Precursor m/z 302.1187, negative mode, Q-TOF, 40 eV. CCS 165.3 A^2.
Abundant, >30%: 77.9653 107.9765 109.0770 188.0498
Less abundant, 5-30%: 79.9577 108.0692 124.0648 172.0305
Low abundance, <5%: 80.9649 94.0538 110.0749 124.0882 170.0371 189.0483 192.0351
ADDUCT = [M-H]-
CANDIDATE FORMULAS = C12H21N3O4S (+2.3 ppm), C11H24Cl2FN3O (-6.8 ppm), C14H22ClNO4 (+7.4 ppm), C13H22NO5P (+8.0 ppm), C8H14F5N7 (+9.5 ppm); 38 CHNOPSFCl formulas within 10 ppm
FORMULA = C12H21N3O4S
FRAGMENTS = 192.0351 C6H10NO4S-; 188.0498 C6H10N3O2S-; 172.0305 C6H8N2O2S-; 109.0770 C6H9N2-; 108.0692 C6H8N2-; 79.9577 O3S-; 77.9653 NO2S-
GROUPS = carboxylic acid; sulfonamide; imidazole
SMILES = CC(C)c1nc(S(=O)(=O)NCC(C(=O)O)C(C)C)c[nH]1
